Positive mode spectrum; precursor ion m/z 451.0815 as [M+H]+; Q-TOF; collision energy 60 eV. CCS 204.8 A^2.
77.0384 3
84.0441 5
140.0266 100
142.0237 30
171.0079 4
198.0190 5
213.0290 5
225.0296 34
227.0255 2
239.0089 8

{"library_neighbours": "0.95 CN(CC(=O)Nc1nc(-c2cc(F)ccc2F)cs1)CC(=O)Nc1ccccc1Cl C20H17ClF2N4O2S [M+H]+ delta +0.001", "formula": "C20H17ClF2N4O2S", "smiles": "CN(CC(=O)Nc1nc(-c2ccc(F)c(F)c2)cs1)CC(=O)Nc1ccccc1Cl"}
